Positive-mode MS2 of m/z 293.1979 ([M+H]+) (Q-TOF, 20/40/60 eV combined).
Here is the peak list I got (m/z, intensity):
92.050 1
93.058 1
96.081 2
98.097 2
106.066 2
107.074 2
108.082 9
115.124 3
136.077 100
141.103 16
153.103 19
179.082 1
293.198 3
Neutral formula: C15H24N4O2
Proposed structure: Cc1ccc(CNC(=O)NCC2CCCNC2)c(=O)n1C
